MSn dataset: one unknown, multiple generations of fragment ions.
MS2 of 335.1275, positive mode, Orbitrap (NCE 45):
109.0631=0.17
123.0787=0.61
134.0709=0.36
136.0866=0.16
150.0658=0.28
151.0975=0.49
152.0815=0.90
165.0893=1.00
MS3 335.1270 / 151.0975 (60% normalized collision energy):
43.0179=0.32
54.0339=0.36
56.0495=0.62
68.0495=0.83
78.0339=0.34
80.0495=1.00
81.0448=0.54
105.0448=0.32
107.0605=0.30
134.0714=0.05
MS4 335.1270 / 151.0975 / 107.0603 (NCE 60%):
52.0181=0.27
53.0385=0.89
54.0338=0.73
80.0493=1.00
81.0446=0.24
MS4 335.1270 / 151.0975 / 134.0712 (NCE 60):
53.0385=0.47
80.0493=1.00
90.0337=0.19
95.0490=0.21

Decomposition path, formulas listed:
C16H20ClN4O2+, minus C9H9ClO2 gives C7H11N4+, minus CH4N2 gives C6H7N2+
C16H20ClN4O2+, minus C9H9ClO2 gives C7H11N4+, minus H3N gives C7H8N3+
Note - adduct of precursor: [M+H]+. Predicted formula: C16H19ClN4O2. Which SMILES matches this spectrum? Cc1cc(Cl)ccc1OCC(=O)Nc1cn[nH]c1C1CCNC1.
